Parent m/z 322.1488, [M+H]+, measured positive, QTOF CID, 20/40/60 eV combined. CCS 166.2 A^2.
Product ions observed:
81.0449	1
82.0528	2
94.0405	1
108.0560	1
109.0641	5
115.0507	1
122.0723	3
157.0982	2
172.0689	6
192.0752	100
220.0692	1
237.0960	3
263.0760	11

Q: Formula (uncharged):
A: C12H18F3N5O2
Q: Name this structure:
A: 3-(propan-2-yl)-1-(2-{[1-(2,2,2-trifluoroethyl)-1H-pyrazol-3-yl]amino}propanoyl)urea
Q: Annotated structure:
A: CC(C)NC(=O)NC(=O)C(C)Nc1ccn(CC(F)(F)F)n1
